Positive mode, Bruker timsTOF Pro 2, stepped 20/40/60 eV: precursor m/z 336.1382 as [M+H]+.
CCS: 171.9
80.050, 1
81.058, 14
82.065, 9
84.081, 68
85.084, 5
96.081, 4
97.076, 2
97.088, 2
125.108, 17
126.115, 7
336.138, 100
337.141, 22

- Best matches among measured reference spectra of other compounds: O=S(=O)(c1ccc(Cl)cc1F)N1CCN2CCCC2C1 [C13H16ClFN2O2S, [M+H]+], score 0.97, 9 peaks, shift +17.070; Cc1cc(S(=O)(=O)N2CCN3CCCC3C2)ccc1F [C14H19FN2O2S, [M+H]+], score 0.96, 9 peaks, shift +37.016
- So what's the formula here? C16H21N3O3S
- Exercise: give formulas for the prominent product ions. 125.108 C7H13N2+, 96.081 C6H10N+, 84.081 C5H10N+, 82.065 C5H8N+, 81.058 C5H7N+
- RDBE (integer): 8
- Enter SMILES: O=C1NCCc2ccc(S(=O)(=O)N3CCN4CCCC4C3)cc21
